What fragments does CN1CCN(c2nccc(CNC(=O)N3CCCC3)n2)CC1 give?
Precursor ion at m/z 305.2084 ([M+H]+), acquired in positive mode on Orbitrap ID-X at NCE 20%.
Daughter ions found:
[72.0805,5](C4H10N+) [177.0770,6](C8H9N4O+) [234.1349,100](C11H16N5O+) [305.2088,17](C15H25N6O+)
